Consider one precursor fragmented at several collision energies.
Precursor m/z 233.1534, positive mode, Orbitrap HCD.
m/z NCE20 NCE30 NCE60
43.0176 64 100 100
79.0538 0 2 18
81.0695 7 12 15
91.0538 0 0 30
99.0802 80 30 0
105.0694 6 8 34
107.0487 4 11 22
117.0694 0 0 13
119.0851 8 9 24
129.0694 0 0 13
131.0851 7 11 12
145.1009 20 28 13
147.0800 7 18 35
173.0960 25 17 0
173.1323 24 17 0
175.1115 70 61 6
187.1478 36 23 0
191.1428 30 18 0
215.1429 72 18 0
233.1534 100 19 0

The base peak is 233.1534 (C15H21O2+) when the collision energy is low and 43.0176 (C2H3O+) when it is high.
- How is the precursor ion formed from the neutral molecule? [M+H-H2O]+
- Annotate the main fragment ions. 215.1429 C15H19O+; 191.1428 C13H19O+; 187.1478 C14H19+; 175.1115 C12H15O+; 173.1323 C13H17+; 173.0960 C12H13O+; 147.0800 C10H11O+; 145.1009 C11H13+
- Assigned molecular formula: C15H22O3
- Structural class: Prenol lipids
- Name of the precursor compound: Procurcumadiol
- Proposed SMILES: CC1=CC(=O)C(=C(C)C)CC2(O)C1CCC2(C)O
